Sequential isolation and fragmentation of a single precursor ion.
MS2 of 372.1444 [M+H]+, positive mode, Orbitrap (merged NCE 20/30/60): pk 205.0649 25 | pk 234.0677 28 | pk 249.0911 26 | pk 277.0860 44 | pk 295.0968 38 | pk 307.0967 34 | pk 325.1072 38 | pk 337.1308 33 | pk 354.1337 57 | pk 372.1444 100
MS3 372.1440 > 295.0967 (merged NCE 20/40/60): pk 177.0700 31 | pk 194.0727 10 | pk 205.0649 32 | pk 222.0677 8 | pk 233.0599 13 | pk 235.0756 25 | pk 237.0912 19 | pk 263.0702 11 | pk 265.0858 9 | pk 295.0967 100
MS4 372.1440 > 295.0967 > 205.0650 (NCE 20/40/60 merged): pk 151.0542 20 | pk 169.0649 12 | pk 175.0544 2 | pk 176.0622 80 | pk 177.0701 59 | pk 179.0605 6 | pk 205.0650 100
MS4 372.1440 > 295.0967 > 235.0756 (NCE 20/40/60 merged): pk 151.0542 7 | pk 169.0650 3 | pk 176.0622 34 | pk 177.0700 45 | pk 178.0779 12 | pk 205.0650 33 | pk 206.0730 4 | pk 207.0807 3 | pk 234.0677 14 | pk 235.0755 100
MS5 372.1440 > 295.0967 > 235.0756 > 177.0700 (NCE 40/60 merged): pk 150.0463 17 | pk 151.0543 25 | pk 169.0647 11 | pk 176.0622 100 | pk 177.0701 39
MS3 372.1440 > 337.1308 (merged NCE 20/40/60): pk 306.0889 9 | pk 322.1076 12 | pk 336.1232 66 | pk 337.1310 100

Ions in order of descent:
C20H22NO6+ -(C2H7NO2)-> C18H15O4+ -(C3H6O3)-> C15H9O+
C20H22NO6+ -(C2H7NO2)-> C18H15O4+ -(C2H4O2)-> C16H11O2+ -(C2H2O2)-> C14H9+
C20H22NO6+ -(H3O2)-> C20H19NO4+
Question: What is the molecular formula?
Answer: C20H21NO6
Question: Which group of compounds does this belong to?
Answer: Organoheterocyclic compounds / Tetrahydroisoquinolines
Question: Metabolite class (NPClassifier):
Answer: Alkaloids > Tyrosine alkaloids > Isoquinoline alkaloids
Question: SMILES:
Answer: COc1cc2c(cc1O)C1(Cc3ccc4c(c3C1O)OCO4)[N+](C)([O-])CC2
Question: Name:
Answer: Fumaritine N-oxide
Question: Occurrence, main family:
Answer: Papaveraceae
